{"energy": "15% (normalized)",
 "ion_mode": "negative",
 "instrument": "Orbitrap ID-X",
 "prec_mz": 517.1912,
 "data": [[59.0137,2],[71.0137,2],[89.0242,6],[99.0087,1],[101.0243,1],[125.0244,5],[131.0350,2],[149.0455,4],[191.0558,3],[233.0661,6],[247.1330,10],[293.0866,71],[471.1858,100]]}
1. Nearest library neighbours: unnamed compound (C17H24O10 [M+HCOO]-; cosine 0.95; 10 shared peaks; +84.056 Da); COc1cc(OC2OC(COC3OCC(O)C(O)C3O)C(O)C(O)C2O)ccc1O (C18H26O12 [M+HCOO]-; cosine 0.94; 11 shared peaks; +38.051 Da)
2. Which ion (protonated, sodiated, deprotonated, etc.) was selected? [M+HCOO]-
3. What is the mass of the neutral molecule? 472.1945
4. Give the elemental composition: C22H32O11
5. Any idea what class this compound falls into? Organooxygen compounds / Carbohydrates and carbohydrate conjugates
6. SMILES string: CC(C)=CCc1cc(OC2OC(COC3OCC(O)(CO)C3O)C(O)C(O)C2O)ccc1O
